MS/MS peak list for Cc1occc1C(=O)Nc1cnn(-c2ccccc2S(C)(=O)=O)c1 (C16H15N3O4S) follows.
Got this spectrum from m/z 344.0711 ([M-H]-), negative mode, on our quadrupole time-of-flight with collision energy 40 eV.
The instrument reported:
78.986 7
92.050 7
130.054 11
143.061 10
156.032 16
209.038 24
235.017 24
238.074 100
